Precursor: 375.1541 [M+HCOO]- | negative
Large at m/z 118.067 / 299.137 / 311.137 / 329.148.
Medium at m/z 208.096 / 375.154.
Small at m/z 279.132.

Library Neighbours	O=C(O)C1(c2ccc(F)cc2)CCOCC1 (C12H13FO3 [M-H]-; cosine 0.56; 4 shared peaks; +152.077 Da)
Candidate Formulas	C17H25F2O2P (-0.4 ppm), C16H21F3N2O2 (+1.2 ppm), C12H28Cl2N4O2 (-9.2 ppm); 46 CHNOPSFCl formulas within 10 ppm
Formula	C16H21F3N2O2
Precursor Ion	C17H22F3N2O4-
Fragments	329.148 C16H20F3N2O2-, 311.137 C16H18F3N2O-, 299.137 C15H18F3N2O-, 208.096 C9H13F3NO-
Neutral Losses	CH2O2 (formic acid from the adduct) to 329.148
Smiles	O=C(NC1CCC(C(F)(F)F)CC1)NC(CO)c1ccccc1
Instrument	Bruker timsTOF Pro 2
Collision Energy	20 eV
Ccs	186.6
